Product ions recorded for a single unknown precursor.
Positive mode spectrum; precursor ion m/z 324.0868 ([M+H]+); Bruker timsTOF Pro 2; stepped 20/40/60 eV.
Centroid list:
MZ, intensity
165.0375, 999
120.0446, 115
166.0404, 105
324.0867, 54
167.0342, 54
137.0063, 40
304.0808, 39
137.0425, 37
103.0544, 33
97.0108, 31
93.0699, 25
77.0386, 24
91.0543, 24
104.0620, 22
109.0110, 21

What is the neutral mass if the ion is [M+H]+? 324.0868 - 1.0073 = 323.0795 Da.
70 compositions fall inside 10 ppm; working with C16H15F2NO2S (+1.1 ppm; RDBE 9).
Fragment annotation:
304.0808 C16H15FNO2S+, loss of hydrogen fluoride (FH)
137.0425 C8H9S+, loss of C8H7F2NO2
120.0446 C7H6NO+, loss of C9H10F2OS
97.0108 C5H5S+, loss of C11H11F2NO2
The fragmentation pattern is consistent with O=C(Nc1ccccc1OC(F)F)c1cc2c(s1)CCCC2, formula C16H15F2NO2S.
